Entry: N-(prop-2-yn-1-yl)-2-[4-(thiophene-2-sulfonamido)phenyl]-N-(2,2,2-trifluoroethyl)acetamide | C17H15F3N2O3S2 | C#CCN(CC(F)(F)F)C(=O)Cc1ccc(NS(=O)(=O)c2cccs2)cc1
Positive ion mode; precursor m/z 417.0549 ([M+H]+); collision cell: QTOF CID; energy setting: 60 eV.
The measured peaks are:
77.039=0.21(C6H5+) 78.047=0.23(C6H6+) 82.995=0.18(C4H3S+) 98.990=0.50 104.050=0.22 105.057=0.37(C7H7N+) 106.065=0.98(C7H8N+) 107.049=0.11 110.021=0.24(C3H3F3N+) 130.065=0.15 132.045=1.00(C8H6NO+) 136.036=0.11(C5H5F3N+) 146.957=0.95(C4H3O2S2+) 174.092=0.13(C11H12NO+) 200.069=0.16(C10H9F3N+) 227.079=0.23(C11H10F3N2+) 242.079=0.29 243.087=0.26 269.091=0.23 270.097=0.14
